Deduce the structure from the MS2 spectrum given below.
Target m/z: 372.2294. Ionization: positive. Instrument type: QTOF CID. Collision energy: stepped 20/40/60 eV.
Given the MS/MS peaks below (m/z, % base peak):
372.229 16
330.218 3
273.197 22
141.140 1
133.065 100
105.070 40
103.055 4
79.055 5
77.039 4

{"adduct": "[M+H]+", "neutral_mass": "371.2209", "precursor_ion": "C21H30N3O3+", "fragments": "273.197 C17H25N2O+, 133.065 C9H9O+, 105.070 C8H9+, 103.055 C8H7+, 79.055 C6H7+, 77.039 C6H5+", "diagnostic_ions": "77.039 = phenyl", "formula": "C21H29N3O3", "rdbe": "9", "groups": "amide, benzene ring, piperidine", "smiles": "N1(C(=O)CNC(C)=O)CCCC2CN(C(=O)c3cccc(C)c3C)CCC21"}
